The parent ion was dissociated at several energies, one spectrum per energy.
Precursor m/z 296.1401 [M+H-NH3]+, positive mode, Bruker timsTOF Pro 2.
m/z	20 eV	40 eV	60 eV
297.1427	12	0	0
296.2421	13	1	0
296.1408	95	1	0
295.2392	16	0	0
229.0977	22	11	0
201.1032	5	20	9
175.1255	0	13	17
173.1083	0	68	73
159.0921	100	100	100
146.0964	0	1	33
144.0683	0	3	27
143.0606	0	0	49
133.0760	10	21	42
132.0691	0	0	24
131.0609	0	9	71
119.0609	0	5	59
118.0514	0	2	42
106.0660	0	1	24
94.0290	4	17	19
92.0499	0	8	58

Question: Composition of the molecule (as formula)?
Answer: C17H20N4O2
Question: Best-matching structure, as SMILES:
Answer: NC(=O)c1ccc(NC(=O)c2ccc[nH]2)cc1N1CCCCC1
